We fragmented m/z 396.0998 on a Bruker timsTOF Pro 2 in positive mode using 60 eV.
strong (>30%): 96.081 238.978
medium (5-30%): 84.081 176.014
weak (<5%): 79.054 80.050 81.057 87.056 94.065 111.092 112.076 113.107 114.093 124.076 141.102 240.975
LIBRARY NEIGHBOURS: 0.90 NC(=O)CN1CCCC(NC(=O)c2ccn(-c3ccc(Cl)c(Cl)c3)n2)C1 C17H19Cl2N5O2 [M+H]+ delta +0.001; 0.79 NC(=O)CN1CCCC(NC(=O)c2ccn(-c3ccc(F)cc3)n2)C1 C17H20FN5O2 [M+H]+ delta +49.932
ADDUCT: [M+H]+
FORMULA: C17H19Cl2N5O2
PRECURSOR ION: C17H20Cl2N5O2+
DIAGNOSTIC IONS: 84.081 = tetrahydropyridinium (piperidine type)
SMILES: NC(=O)CN1CCCC(NC(=O)c2ccn(-c3ccc(Cl)cc3Cl)n2)C1
